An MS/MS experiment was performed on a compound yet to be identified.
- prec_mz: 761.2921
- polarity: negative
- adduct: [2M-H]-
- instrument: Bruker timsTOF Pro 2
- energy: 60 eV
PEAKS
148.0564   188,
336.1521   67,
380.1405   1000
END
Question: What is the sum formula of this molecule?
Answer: C21H20FN3O3
Question: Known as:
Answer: 5-fluoro-4-methyl-N-{1-[3-(2-oxo-1,3-oxazolidin-3-yl)phenyl]ethyl}-1H-indole-2-carboxamide
Question: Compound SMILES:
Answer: Cc1c(F)ccc2[nH]c(C(=O)NC(C)c3cccc(N4CCOC4=O)c3)cc12
